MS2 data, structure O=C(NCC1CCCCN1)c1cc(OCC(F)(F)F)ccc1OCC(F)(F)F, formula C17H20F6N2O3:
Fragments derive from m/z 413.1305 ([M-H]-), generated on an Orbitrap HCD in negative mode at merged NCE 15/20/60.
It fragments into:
intense:
192.009,270.100,290.106,353.111,373.117
moderate:
108.021,125.024,135.008,146.024,159.032,179.082,269.092
faint:
69.034,164.015,199.088,241.097,313.098,393.124
